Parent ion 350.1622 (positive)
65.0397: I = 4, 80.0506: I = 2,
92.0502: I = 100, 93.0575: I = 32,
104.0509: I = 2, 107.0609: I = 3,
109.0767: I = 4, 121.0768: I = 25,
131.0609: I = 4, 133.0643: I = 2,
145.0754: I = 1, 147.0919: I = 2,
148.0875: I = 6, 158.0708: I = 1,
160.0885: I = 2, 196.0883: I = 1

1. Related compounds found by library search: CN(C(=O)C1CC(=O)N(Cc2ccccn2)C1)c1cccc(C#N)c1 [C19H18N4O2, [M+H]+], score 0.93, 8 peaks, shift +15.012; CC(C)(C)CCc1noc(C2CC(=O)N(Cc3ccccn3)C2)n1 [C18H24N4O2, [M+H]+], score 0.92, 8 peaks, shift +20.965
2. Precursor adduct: [M+H]+
3. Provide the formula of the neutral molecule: C19H19N5O2
4. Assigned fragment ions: 148.0875 C8H10N3+, 121.0768 C7H9N2+, 109.0767 C6H9N2+, 93.0575 C6H7N+, 92.0502 C6H6N+
5. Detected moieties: amide, lactam, benzene ring, pyridine, pyrazole
6. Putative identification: N-(3-methyl-1H-indazol-6-yl)-5-oxo-1-[(pyridin-2-yl)methyl]pyrrolidine-3-carboxamide
7. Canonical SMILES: Cc1n[nH]c2cc(NC(=O)C3CC(=O)N(Cc4ccccn4)C3)ccc12
8. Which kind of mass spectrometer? Bruker timsTOF Pro 2
9. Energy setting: 60 eV
10. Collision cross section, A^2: 187.5
